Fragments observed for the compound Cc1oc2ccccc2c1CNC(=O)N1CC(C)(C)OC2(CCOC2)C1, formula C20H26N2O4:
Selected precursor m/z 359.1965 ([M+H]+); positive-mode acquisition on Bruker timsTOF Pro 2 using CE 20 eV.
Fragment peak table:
30-100%: m/z 227.140 [C11H19N2O3+]
5-30%: m/z 145.065 [C10H9O+] 198.113 [C10H16NO3+] 359.197 [C20H27N2O4+]
0-5%: m/z 172.134 [C9H18NO2+] 209.129 [C11H17N2O2+] 215.140 [C10H19N2O3+]
Collision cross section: 183.9
